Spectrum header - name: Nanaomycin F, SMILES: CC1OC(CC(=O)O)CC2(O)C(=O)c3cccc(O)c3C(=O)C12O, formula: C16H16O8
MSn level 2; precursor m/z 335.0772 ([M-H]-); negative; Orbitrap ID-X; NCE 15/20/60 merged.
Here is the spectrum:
ProductMz: 206.021; 219.065; 229.049; 247.059
RA: 1.000; 0.559; 0.607; 0.561
assignment: C10H6O5-; C12H11O4-; C13H9O4-; C13H11O5-
